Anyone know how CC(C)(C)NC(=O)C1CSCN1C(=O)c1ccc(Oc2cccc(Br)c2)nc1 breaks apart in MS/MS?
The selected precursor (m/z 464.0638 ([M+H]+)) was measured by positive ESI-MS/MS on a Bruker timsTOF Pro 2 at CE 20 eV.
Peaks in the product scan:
m/z  I(rel)  label
88.022  11  C3H6NS+
275.966  100  C12H7BrNO2+
362.982  15
390.975  79  C16H12BrN2O3S+
464.065  16  C20H23BrN3O3S+
Ion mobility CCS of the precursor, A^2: 207.4
